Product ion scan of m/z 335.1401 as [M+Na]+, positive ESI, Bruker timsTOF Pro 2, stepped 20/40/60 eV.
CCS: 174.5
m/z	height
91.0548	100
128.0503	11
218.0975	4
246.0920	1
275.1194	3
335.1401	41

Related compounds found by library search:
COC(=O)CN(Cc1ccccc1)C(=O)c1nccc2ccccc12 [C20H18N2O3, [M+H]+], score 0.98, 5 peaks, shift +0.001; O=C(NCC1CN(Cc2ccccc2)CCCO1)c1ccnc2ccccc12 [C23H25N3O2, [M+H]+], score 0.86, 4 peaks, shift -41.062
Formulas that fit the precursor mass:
C15H24N2O3S (+0.4 ppm), C10H25ClN6OS (+3.1 ppm), C12H25FN2O4S (-3.3 ppm), C13H21FN6S (-7.6 ppm), C11H26ClN4O2P (+8.6 ppm); 35 CHNOPSFCl formulas within 10 ppm
Suggest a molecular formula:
C15H24N2O3S
Formula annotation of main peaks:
275.1194 C13H20N2NaOS+, 128.0503 C4H11NNaS+, 91.0548 C7H7+
Which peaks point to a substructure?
91.0548 = benzyl/tropylium
Which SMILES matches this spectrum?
COc1ccccc1CCNS(=O)(=O)N1CCCC(C)C1
